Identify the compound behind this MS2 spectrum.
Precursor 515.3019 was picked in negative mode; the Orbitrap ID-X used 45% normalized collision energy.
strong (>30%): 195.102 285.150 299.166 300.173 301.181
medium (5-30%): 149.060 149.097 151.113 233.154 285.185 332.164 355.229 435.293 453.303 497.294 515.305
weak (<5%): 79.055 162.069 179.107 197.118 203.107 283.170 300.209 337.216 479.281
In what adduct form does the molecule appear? [M-H]-
Candidate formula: C30H44O7
Enter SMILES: CC(CC(=O)CC(C)C1CC(O)C2(C)C3=C(C(=O)CC12C)C1(C)CCC(=O)C(C)(C)C1CC3O)C(=O)O
Identify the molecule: Ganoderic acid A
List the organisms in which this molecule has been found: Ganoderma lucidum, Ganoderma sinense
